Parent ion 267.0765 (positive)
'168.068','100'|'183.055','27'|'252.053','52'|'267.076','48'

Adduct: [M+H]+
Candidate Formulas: C15H10N2O3 (+0.3 ppm), C8H10N8OS (-2.3 ppm), C8H16ClN4O2P (-2.7 ppm), C10H11ClN6O (+3.5 ppm); 16 CHNOPSFCl formulas within 5 ppm
Formula: C15H10N2O3
Fragments: 252.053 C14H8N2O3+
Class: Indolonaphthyridine alkaloids
Smiles: COc1c(O)c(=O)n2c3ccccc3c3ccnc1c32
Name: Nigakinone
Main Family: Simaroubaceae
Instrument: Orbitrap ID-X
Collision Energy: merged NCE 20/45/60
